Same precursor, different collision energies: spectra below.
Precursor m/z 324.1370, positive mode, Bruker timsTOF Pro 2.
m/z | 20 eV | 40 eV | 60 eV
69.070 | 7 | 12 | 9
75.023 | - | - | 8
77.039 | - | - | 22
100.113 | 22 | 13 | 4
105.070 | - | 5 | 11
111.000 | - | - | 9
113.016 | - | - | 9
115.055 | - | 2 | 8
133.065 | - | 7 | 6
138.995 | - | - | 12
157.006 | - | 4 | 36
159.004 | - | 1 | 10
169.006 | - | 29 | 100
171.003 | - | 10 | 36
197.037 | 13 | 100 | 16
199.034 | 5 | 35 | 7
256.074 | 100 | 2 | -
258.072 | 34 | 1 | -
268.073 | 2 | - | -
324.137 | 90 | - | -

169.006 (C8H6ClO2+) becomes the base peak at high energy, while 256.074 (C12H15ClNO3+) holds that role at low energy.
ADDUCT	[M+H]+
FORMULA	C17H22ClNO3
SMILES	CC(C1CC1)N(C)C(=O)Cc1cc(Cl)c2c(c1)OCCCO2
